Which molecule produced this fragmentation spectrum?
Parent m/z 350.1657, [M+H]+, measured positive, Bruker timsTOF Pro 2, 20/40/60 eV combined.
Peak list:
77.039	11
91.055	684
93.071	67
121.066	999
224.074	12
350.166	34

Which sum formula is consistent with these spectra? C16H23N5O2S. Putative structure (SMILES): C(C(C)C)n1nnnc1SCC(=O)N(C)Cc1ccccc1OC.
